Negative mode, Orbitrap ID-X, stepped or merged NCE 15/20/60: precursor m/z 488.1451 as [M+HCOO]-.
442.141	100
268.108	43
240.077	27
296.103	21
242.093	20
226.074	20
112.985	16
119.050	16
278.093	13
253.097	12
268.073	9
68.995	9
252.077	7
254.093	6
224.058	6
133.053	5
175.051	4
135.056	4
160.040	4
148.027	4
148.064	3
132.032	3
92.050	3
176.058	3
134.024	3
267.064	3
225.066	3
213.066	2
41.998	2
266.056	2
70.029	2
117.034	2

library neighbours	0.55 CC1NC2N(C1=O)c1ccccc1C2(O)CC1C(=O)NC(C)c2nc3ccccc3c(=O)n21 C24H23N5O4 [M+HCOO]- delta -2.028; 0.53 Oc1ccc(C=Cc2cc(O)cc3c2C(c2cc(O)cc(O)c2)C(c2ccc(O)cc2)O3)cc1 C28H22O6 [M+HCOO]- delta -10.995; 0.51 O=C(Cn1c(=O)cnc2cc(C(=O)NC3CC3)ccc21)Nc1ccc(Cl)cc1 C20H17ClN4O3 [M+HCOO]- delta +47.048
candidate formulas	C10H28ClF2N9O2S2 (+1.1 ppm), C25H21N3O5 (-2.8 ppm), C26H25N3S2 (-4.7 ppm); 115 CHNOPSFCl formulas within 5 ppm
formula	C25H21N3O5
rdbe	17
smiles	CC1Oc2ccc(NC(=O)c3cccc(NC(=O)C4Cc5ccccc5O4)c3)cc2NC1=O
